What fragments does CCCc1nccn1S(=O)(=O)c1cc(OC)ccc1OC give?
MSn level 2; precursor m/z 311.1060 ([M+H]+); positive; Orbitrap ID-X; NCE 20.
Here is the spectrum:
Ion at 79.0537, int. 22
Ion at 94.0409, int. 31
Ion at 105.0330, int. 49
Ion at 109.0643, int. 811
Ion at 125.0592, int. 83
Ion at 135.0549, int. 41
Ion at 137.0593, int. 999
Ion at 138.0671, int. 138
Ion at 153.0542, int. 162
Ion at 191.0481, int. 24
Ion at 201.0212, int. 56
Ion at 219.0320, int. 417
Ion at 311.1061, int. 891
